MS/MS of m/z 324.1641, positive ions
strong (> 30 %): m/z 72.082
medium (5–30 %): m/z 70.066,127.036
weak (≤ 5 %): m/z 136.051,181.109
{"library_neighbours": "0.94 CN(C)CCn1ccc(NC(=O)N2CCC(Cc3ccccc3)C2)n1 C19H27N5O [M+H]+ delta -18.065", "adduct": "[M+H]+", "formula": "C15H19F2N5O", "fragments": "181.109 C8H13N4O+; 127.036 C7H5F2+; 72.082 C4H10N+; 70.066 C4H8N+", "smiles": "CN(C)CCn1cc(NC(=O)NCc2cc(F)ccc2F)cn1", "instrument": "Bruker timsTOF Pro 2", "collision_energy": "40 eV", "ccs": "184.8"}
